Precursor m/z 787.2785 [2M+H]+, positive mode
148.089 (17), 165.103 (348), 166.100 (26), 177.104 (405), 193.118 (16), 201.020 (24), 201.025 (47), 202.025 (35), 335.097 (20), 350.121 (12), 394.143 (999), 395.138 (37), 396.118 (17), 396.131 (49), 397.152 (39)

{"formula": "C18H23N3O5S", "precursor_ion": "C36H47N6O10S2+", "rdbe": "9", "smiles": "COc1ccc(S(=O)(=O)NCc2ccc(N3CCOCC3)nc2)cc1OC", "instrument": "Bruker timsTOF Pro 2", "collision_energy": "60 eV"}
